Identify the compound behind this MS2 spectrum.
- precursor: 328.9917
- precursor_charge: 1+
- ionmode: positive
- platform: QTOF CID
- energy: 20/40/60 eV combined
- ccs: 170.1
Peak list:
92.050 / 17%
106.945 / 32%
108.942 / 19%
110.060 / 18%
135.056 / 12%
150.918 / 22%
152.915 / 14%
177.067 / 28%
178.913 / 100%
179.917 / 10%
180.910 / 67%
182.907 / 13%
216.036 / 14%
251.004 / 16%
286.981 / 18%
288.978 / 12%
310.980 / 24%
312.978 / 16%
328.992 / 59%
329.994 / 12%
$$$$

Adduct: [M+H]+
Neutral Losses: H2O (water) to 310.980, C2H2O (ketene) to 286.981
Formula: C13H10Cl2N2O2S
Smiles: c1cc(NC(C)=O)cc(NC(=O)c2cc(Cl)sc2Cl)c1
